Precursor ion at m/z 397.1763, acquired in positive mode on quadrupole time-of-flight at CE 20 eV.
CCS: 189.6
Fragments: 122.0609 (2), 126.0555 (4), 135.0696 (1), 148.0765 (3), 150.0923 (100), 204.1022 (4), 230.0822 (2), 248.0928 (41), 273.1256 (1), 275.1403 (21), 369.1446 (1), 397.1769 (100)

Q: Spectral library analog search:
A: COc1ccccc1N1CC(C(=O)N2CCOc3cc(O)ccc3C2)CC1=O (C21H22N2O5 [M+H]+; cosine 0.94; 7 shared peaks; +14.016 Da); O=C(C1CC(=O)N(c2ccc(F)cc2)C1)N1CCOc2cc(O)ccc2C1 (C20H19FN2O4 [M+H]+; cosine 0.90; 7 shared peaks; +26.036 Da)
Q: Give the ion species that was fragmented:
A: [M+H]+
Q: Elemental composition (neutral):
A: C22H24N2O5
Q: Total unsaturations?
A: 12
Q: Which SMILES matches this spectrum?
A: N1(c2ccccc2OCC)CC(C(=O)N2CCOc3cc(O)ccc3C2)CC1=O
Q: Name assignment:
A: 1-(2-ethoxyphenyl)-4-(8-hydroxy-2,3,4,5-tetrahydro-1,4-benzoxazepine-4-carbonyl)pyrrolidin-2-one
